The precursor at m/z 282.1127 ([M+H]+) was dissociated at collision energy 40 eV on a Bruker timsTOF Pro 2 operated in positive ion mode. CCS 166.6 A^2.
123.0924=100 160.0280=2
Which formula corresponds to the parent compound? C12H16ClN5O. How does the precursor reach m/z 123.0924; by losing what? C5H6ClN3O. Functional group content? methoxy; pyrazole; pyrimidine; aryl chloride. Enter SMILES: COc1ncc(Cl)c(NCc2c(C)nn(C)c2C)n1.
